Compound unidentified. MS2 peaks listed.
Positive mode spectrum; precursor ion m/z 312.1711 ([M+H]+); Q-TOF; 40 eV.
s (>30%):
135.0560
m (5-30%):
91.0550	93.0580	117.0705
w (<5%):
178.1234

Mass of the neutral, [M+H]+ basis: 312.1711 - 1.0073 = 311.1638 Da
Candidate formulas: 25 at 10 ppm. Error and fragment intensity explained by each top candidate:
C11H21N9S -0.8 ppm, 100%
C18H21N3O2 +1.4 ppm, 100%
C13H22ClN7 +4.2 ppm, 100%
C18H21N3O2 and C11H21N9S tie on the fragments. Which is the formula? C18H21N3O2 (+1.4 ppm, RDBE 10).
Which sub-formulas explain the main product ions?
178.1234 C11H16NO+, loss of C7H6N2O
135.0560 C7H7N2O+, loss of C11H15NO
117.0705 C9H9+, loss of C9H13N3O2
93.0580 C6H7N+, loss of C12H15N2O2
91.0550 C7H7+, loss of C11H15N3O2; benzyl/tropylium
Which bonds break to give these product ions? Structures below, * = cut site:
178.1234 *N1CCOC(Cc2ccccc2)C1
135.0560 *C(=O)NCc1cccnc1
117.0705 *CC(*)Cc1ccccc1
93.0580 *Cc1cccnc1
Confirmed: c1cccc(CC2CN(C(=O)NCc3cccnc3)CCO2)c1 (C18H21N3O2).
